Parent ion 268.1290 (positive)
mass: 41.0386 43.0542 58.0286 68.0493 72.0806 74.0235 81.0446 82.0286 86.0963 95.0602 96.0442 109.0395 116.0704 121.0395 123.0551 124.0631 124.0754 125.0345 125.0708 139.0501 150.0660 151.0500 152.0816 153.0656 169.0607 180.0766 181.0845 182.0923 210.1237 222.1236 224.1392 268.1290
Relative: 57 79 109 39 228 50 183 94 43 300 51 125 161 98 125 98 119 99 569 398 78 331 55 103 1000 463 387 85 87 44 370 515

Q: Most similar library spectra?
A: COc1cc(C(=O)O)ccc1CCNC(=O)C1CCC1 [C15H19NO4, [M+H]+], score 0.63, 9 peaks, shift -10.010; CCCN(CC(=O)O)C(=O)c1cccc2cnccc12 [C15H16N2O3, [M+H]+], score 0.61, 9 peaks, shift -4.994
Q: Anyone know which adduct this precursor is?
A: [M+H]+
Q: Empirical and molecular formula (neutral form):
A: C12H17N3O4
Q: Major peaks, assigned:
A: 224.1392 C11H18N3O2+; 181.0845 C8H11N3O2+; 180.0766 C8H10N3O2+; 151.0500 C7H7N2O2+; 139.0501 C6H7N2O2+; 125.0708 C6H9N2O+; 95.0602 C5H7N2+; 72.0806 C4H10N+
Q: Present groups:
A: carboxylic acid; amide; imidazole
Q: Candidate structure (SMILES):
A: CCCN(CC(=O)O)C(=O)c1cnc2n1CCOC2
Q: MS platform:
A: Orbitrap ID-X
Q: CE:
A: 45% (normalized)
